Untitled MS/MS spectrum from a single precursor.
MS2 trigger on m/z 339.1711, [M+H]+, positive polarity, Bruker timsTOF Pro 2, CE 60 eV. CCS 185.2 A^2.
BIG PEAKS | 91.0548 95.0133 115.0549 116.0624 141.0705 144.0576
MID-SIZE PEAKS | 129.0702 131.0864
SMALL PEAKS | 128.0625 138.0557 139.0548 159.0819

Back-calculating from [M+H]+, 339.1711 - 1.0073 yields a neutral mass of 338.1638 Da.
We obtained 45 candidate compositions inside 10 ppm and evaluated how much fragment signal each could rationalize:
C20H22N2O3 +2.3 ppm, 100%
C14H23N6O2P +5.4 ppm, 100%
C13H19FN8O2 +6.9 ppm, 100%
Fragment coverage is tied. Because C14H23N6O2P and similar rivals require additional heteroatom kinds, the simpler C20H22N2O3 is chosen (+2.3 ppm; RDBE 11).
So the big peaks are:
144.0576 C10H8O+, loss of C10H15N2O2
141.0705 C11H9+, loss of C9H14N2O3
138.0557 C7H8NO2+, loss of C13H15NO
131.0864 C10H11+, loss of C10H12N2O3
129.0702 C10H9+, loss of C10H14N2O3
116.0624 C9H8+, loss of C11H15N2O3
115.0549 C9H7+, loss of C11H16N2O3
95.0133 C5H3O2+, loss of C15H20N2O
91.0548 C7H7+, loss of C13H16N2O3; benzyl/tropylium
Structure: Cc1ccccc1C1CC1C(=O)N1CCN(C(=O)c2ccco2)CC1 (C20H22N2O3).
